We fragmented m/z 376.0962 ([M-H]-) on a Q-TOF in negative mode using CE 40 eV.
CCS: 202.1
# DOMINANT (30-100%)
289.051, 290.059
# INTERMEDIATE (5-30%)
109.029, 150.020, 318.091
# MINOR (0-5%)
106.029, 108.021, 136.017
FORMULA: C19H20ClNO5
SMILES: CCOc1cc(C(=O)NC(C)c2cccc(Cl)c2)ccc1OCC(=O)O
